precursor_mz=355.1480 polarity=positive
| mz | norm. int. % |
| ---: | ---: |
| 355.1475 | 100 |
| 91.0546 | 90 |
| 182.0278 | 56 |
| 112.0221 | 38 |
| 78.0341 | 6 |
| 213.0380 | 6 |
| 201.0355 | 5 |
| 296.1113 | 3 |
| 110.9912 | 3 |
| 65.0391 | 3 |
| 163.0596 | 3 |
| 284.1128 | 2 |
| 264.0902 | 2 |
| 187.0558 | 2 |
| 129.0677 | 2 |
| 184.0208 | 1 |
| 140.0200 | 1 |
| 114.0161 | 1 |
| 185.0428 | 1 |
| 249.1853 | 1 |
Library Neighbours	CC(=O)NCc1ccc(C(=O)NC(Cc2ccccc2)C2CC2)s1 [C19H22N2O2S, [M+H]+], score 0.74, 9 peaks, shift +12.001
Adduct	[M+H-H2O]+
Neutral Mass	372.1508
Formula	C20H24N2O3S
Smiles	CC(=O)NCc1ccc(C(=O)N(Cc2ccccc2)CC2(CO)CC2)s1
Instrument	Bruker timsTOF Pro 2
Collision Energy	20/40/60 eV combined
Ccs	186.8
